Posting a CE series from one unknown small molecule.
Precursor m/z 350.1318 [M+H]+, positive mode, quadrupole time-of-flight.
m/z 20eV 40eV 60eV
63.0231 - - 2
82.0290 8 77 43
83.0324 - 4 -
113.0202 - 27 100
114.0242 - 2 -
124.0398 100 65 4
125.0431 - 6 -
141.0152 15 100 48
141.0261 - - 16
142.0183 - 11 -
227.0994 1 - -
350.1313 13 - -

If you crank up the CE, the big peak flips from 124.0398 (C6H6NO2+) to 113.0202 (C6H3F2+).
1. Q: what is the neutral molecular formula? C17H17F2N3O3
2. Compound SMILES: Cc1noc(C)c1C(=O)N1CCN(C(=O)c2ccc(F)c(F)c2)CC1
